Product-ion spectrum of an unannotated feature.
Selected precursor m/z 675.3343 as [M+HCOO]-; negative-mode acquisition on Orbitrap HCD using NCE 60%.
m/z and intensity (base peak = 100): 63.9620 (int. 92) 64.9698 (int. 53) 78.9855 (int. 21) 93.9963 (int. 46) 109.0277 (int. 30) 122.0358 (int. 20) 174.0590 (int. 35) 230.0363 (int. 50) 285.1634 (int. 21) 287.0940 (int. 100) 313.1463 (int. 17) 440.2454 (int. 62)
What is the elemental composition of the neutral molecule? C32H47FN6O4S
Putative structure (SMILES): CC(C)N(C(=O)c1cc(F)ccc1Oc1cncnc1N1CC2(CCN(CC3CCC(NS(C)(=O)=O)CC3)CC2)C1)C(C)C
